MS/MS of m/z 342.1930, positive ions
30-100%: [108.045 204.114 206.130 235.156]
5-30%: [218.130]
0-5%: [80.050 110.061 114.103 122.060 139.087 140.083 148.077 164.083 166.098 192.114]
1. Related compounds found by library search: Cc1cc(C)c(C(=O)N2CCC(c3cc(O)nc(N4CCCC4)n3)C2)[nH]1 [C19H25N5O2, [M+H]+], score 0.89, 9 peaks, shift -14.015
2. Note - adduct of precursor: [M+H]+
3. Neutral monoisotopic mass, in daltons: 341.1852
4. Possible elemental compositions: C18H23N5O2 (+1.6 ppm), C15H24FN5O3 (-1.7 ppm), C15H33ClNO3P (-8.6 ppm), C18H28FNO2S (+9.5 ppm); 32 CHNOPSFCl formulas within 10 ppm
5. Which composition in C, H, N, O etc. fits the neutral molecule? C18H23N5O2
6. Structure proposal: Cc1c[nH]cc1C(=O)N1CCC(c2cc(O)nc(N3CCCC3)n2)C1
7. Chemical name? 6-[1-(4-methyl-1H-pyrrole-3-carbonyl)pyrrolidin-3-yl]-2-(pyrrolidin-1-yl)pyrimidin-4-ol
8. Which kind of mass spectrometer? Bruker timsTOF Pro 2
9. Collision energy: 40 eV
10. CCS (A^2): 179.5
